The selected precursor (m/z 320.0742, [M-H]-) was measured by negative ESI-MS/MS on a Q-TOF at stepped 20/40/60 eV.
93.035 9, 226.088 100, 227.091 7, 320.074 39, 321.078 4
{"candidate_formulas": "C16H13F2NO4 (+0.7 ppm), C7H18F2N5O3PS (-6.6 ppm), C8H14F3N3O7 (+9.6 ppm); 70 CHNOPSFCl formulas within 10 ppm", "formula": "C16H13F2NO4", "fragments": "226.088 C14H12NO2-", "smiles": "O=C(O)c1cccc(CNC(=O)c2cccc(OC(F)F)c2)c1"}
